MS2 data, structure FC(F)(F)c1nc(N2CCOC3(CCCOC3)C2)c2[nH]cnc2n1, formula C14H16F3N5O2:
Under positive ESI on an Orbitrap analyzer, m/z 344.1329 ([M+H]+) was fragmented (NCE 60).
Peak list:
m 5-30%	41.0386 [C3H5+], 43.0179 [C2H3O+], 67.0542 [C5H7+], 69.0698 [C5H9+], 92.0306, 95.0492 [C6H7O+], 119.0353 [C5H3N4+], 145.0510 [C7H5N4+], 160.0620 [C7H6N5+], 183.0480, 190.0527 [C8H5FN5+], 210.0591 [C8H6F2N5+], 228.0696 [C8H8F2N5O+]
s above 30% of base peak	79.0542 [C6H7+], 97.0648 [C6H9O+], 230.0654 [C8H7F3N5+]
